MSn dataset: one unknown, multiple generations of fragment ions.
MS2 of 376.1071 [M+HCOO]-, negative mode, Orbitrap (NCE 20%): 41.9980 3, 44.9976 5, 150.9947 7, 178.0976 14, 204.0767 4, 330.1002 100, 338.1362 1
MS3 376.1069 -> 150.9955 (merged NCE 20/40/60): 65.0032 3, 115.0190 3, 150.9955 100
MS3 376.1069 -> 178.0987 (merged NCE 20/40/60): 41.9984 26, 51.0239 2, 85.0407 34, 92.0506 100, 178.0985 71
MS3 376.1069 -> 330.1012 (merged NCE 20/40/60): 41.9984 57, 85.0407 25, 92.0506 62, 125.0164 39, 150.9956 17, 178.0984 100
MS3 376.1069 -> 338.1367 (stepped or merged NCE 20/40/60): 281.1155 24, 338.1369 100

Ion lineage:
C18H19ClN3O4- -(C10H15N3O3)-> C8H4ClO-
C18H19ClN3O4- -(C9H7ClO3)-> C9H12N3O-
C18H19ClN3O4- -(CH2O2)-> C17H17ClN3O2-
Which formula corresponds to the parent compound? C17H18ClN3O2
Best-matching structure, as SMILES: c1(C(=O)NCCNC(=O)Cc2ccc(Cl)cc2)ccc(C)nc1
